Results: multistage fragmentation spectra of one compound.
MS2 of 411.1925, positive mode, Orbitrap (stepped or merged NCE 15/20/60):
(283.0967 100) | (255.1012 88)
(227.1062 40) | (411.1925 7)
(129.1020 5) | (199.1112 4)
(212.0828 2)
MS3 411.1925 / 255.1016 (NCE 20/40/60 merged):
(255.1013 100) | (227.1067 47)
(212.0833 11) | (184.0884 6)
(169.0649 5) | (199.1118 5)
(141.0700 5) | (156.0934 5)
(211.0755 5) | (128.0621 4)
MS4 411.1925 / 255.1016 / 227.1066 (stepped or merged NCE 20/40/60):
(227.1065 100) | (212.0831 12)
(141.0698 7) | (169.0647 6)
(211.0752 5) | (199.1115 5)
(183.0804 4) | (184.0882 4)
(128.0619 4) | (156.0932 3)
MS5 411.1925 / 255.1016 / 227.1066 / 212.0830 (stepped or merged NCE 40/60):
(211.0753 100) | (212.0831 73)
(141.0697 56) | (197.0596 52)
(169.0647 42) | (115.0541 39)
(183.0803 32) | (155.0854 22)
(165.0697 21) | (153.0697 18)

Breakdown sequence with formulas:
C23H27N2O5+, minus C7H12N2O2 gives C16H15O3+, minus CO gives C15H15O2+, minus CH3 gives C14H12O2+
Q: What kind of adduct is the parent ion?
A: [M+H]+
Q: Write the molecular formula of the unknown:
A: C23H26N2O5
Q: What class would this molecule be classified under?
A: Phenylpropanoids and polyketides > Coumarins and derivatives > Furanocoumarins
Q: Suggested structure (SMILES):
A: Cc1oc2c(C)c3oc(=O)c(CC(=O)N4CCC(C(N)=O)CC4)c(C)c3cc2c1C
Q: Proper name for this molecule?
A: 1-[(2,3,5,9-tetramethyl-7-oxo-7H-furo[3,2-g]chromen-6-yl)acetyl]piperidine-4-carboxamide
